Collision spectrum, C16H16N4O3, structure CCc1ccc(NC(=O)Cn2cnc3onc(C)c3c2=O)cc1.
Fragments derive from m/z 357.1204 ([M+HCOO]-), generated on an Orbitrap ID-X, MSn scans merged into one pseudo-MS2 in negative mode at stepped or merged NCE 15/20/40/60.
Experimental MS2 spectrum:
150.031,999[C6H4N3O2-] 107.013,461[C4HN3O-] 311.115,434[C16H15N4O3-] 149.023,417[C6H3N3O2-] 65.998,362 164.047,156[C7H6N3O2-] 121.004,125[C5HN2O2-] 123.020,112 82.017,68 108.020,56[C4H2N3O-] 41.998,45[CNO-] 135.008,38[C5HN3O2-] 83.025,24 64.007,21 79.030,20
